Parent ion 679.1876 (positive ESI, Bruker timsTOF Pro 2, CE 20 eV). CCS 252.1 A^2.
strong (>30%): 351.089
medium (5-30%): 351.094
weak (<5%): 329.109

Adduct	[2M+Na]+
Formula	C16H16N4O2S
Smiles	COc1ccc(-c2nc(CNC(=O)Cc3cccs3)n[nH]2)cc1
